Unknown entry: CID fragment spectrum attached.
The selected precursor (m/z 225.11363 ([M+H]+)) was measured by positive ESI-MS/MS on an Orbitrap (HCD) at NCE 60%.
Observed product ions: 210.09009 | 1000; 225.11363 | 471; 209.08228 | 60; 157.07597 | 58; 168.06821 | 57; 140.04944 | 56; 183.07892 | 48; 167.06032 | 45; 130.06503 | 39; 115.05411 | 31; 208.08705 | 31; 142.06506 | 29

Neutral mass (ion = [M+H]+): 225.11363 - 1.0073 = 224.1064 Da.
My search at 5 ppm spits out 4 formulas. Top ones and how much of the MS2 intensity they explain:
C13H12N4 +0.7 ppm, 100%
C9H17FO5 +1.6 ppm, 73%
C10H21FS2 -2.3 ppm, 73%
Peak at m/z 208.08705: consistent with C13H10N3+ from C13H12N4, impossible for C9H17FO5.
Preferred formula C13H12N4 -- +0.7 ppm, RDBE 10, strongest fragment support.
Observed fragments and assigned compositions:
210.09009 C12H10N4+, loss of a methyl radical (CH3)
209.08228 C12H9N4+, loss of CH4
208.08705 C13H10N3+, loss of ammonia (H3N)
Parts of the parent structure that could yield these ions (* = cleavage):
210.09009 *n1c(N)nc2ncc(-c3ccccc3)cc21
209.08228 *n1c(N)nc2ncc(-c3ccccc3)cc21
208.08705 *c1nc2ncc(-c3ccccc3)cc2n1C
What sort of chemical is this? Organoheterocyclic compounds / Imidazopyridines
The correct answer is PhIP, C13H12N4, SMILES Cn1c(N)nc2ncc(-c3ccccc3)cc21.
